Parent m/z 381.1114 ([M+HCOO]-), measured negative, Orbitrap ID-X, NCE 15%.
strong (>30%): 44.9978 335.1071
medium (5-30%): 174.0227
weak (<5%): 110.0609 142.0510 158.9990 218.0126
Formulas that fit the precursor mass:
C22H15F3 (+1.8 ppm), C14H22F2N2OS2 (-2.9 ppm), C16H20N2O4S (-3.5 ppm); 40 CHNOPSFCl formulas within 5 ppm
Elemental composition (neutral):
C16H20N2O4S
Give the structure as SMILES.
CN(C)S(=O)(=O)c1ccc(C(=O)NCCCc2ccccc2)o1
